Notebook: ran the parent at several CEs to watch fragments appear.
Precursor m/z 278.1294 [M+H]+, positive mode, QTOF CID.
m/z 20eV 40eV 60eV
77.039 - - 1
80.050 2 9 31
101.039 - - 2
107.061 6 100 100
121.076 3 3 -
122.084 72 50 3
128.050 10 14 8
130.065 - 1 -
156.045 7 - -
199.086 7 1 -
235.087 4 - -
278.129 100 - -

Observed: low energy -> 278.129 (C17H16N3O+) base peak; high energy -> 107.061 (C6H7N2+) base peak.
For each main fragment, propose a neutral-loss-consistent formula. 128.050 C9H6N+; 122.084 C7H10N2+; 107.061 C6H7N2+; 80.050 C5H6N+. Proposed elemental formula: C17H15N3O. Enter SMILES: c1cc(CN(C)C(=O)c2nccc3ccccc23)ccn1.
